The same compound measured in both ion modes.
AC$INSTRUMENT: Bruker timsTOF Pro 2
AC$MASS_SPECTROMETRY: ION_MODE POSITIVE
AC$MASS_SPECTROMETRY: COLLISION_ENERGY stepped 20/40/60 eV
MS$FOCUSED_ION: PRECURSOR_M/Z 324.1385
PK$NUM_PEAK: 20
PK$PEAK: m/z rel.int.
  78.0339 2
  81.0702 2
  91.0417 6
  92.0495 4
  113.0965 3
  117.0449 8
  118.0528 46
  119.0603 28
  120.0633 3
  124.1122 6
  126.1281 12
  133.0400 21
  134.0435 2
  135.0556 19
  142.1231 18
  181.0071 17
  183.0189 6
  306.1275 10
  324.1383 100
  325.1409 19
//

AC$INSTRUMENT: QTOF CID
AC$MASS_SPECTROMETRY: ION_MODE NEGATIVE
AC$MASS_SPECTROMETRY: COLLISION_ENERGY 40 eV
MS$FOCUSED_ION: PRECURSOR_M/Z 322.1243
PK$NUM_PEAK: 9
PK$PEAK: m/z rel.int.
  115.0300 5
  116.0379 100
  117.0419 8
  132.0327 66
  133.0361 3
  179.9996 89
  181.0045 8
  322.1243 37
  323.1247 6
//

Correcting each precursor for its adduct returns 323.1312 from 324.1385 as [M+H]+, 323.1316 from 322.1243 as [M-H]-.
What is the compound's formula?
C15H21N3O3S
Peak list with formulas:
from the [M+H]+ precursor, 181.0071 C7H5N2O2S+, 142.1231 C8H16NO+, 126.1281 C8H16N+, 119.0603 C7H7N2+, 118.0528 C7H6N2+
Elucidated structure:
CC1(C)CC(O)CCN(S(=O)(=O)c2c[nH]c3ncccc23)C1
What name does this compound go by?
6,6-dimethyl-1-{1H-pyrrolo[2,3-b]pyridine-3-sulfonyl}azepan-4-ol
